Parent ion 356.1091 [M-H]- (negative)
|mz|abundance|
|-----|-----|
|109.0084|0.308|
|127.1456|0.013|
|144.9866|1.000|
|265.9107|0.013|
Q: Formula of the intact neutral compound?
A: C17H21ClFNO4
Q: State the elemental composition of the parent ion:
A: C17H20ClFNO4-
Q: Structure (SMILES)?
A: C1CCC(CCC(=O)O)CN1C(=O)CCOc1ccc(F)cc1Cl
Q: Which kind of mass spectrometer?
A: Bruker timsTOF Pro 2
Q: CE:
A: 60 eV
Q: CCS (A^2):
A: 188.5
